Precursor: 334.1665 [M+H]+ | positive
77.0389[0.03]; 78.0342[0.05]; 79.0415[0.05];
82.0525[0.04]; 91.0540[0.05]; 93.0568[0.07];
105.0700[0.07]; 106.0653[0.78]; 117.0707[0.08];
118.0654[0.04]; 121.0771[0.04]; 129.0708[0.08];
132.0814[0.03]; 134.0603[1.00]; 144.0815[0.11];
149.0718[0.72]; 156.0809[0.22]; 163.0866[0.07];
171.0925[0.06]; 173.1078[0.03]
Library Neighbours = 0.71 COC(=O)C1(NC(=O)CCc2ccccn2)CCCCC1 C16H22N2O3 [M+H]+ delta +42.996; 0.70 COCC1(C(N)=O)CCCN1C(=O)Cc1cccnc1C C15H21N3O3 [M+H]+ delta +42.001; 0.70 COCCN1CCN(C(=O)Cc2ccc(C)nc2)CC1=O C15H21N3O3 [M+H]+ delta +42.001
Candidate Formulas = C19H19N5O (+0.8 ppm), C16H28FNOS2 (-1.2 ppm), C8H22ClF2N9O (-3.5 ppm); 36 CHNOPSFCl formulas within 10 ppm
Formula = C19H19N5O
Smiles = O=C(CCc1cccnc1)N1CC(n2cc(-c3ccccc3)nn2)C1
Instrument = Bruker timsTOF Pro 2
Collision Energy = 40 eV
Ccs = 178.3
